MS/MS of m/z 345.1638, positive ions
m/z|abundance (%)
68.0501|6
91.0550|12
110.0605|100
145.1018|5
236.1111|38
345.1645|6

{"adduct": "[M+H]+", "candidate_formulas": "C19H24N2O2S (+2.0 ppm), C12H27ClFN4O2P (+6.1 ppm), C10H23F2N6O3P (+8.1 ppm), C16H26Cl2N4 (+8.9 ppm); 64 CHNOPSFCl formulas within 10 ppm", "formula": "C19H24N2O2S", "fragments": "236.1111 C13H18NOS+, 145.1018 C11H13+, 110.0605 C6H8NO+, 91.0550 C7H7+, 68.0501 C4H6N+", "rdbe": "9", "smiles": "Cc1noc(C)c1CSCC(=O)NCC1(c2ccccc2)CCC1", "instrument": "Bruker timsTOF Pro 2", "collision_energy": "20/40/60 eV combined", "ccs": "176.7"}
